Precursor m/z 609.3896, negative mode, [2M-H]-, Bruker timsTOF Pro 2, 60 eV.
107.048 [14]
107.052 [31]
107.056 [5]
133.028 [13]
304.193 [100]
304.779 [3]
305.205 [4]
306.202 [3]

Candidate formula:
C18H27NO3
Peak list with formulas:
304.193 C18H26NO3-, 133.028 C8H5O2-, 107.052 C7H7O-
Structure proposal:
CC(C)(C)C1OCCCC1CNC(=O)Cc1ccccc1O
